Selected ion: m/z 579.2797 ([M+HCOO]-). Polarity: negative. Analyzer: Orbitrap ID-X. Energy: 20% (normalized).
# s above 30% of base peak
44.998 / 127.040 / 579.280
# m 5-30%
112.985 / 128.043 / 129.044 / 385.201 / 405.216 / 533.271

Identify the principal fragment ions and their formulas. 385.201 C23H29O5-; 127.040 C6H7O3-; 44.998 CHO2-
Calculated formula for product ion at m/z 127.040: C6H7O3-
Mass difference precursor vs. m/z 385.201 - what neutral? C7H14O6
Provide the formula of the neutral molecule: C29H42O9
Which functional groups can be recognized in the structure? lactone; aldehyde; alcohol; glycoside; steroid-type tetracycle
Annotation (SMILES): CC1OC(OC2CCC3(C=O)C4CCC5(C)C(C6=CC(=O)OC6)CCC5(O)C4CCC3(O)C2)CC(O)C1O
Family-level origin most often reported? Brassicaceae
